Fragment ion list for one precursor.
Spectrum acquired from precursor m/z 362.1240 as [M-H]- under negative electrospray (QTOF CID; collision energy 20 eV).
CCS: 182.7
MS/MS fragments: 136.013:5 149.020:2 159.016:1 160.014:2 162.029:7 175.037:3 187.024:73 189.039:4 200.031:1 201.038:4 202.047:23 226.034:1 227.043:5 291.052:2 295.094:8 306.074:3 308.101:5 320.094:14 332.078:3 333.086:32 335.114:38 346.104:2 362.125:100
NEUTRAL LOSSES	CHN (hydrogen cyanide) to 335.114
FORMULA	C17H16F3N5O
GROUPS	benzene ring, trifluoromethyl
SMILES	CCOc1cccc(C2CC2Nc2ccc3nnc(C(F)(F)F)n3n2)c1
